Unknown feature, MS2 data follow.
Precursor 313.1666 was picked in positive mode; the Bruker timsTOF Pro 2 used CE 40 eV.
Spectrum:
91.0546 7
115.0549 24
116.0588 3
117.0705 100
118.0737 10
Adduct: [M+H]+
Fragments: 117.0705 C9H9+; 115.0549 C9H7+; 91.0546 C7H7+
Formula: C17H20N4O2
Smiles: Cn1cnnc1C1CN(C(=O)C2(c3ccccc3)CC2)CCO1
Name: 2-(4-methyl-4H-1,2,4-triazol-3-yl)-4-(1-phenylcyclopropanecarbonyl)morpholine
